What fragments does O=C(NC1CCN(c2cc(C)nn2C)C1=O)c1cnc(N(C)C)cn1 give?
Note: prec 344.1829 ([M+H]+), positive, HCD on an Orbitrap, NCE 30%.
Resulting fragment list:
- 124.087;15.3
- 140.082;15.9
- 150.066;100.0
- 168.076;99.4
